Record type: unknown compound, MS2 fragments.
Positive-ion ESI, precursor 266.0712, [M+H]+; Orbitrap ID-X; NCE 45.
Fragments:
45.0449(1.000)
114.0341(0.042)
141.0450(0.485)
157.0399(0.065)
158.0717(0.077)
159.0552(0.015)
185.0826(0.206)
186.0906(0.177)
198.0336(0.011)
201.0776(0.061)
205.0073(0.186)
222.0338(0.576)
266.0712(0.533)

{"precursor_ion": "C10H12N5O2S+", "formula": "C10H11N5O2S", "class": "Benzenesulfonamides", "name": "4-[(6-AMINO-4-PYRIMIDINYL)AMINO]BENZENESULFONAMIDE", "smiles": "c1(Nc2ccc(S(N)(=O)=O)cc2)cc(N)ncn1"}
